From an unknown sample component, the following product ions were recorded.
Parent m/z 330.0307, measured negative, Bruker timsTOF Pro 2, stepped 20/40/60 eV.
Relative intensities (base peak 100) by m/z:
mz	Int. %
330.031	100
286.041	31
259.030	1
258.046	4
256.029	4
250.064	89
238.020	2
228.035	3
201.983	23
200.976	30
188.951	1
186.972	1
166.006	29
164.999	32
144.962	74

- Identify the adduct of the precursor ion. [M-H]-
- What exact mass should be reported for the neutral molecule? 331.0378
- What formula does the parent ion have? C14H14Cl2NO4-
- Key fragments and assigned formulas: 250.064 C13H13ClNO2-; 164.999 C8H4ClNO-; 144.962 C6H3Cl2-
- m/z 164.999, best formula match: C8H4ClNO-
- How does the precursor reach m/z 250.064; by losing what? CHClO2
- Which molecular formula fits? C14H15Cl2NO4
- how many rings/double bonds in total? 7
- Which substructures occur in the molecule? carboxylic acid; amide; benzene ring; aryl chloride
- Inferred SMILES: N(CC(=O)O)(C(=O)c1cc(Cl)cc(Cl)c1)C1CCOCC1
